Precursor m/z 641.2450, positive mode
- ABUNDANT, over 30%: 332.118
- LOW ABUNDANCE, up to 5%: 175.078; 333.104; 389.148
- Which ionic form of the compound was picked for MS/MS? [2M+Na]+
- Monoisotopic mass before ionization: 309.1277
- Deduce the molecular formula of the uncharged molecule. C18H16FN3O
- Instrument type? Bruker timsTOF Pro 2
- Energy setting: 40 eV
- CCS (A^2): 243.9
